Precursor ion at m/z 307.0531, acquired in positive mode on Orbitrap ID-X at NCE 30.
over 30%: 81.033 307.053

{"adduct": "[M+H]+", "formula": "C17H10N2O2S", "smiles": "O=c1cc2sc3ccccc3c(=O)n2nc1-c1ccccc1"}
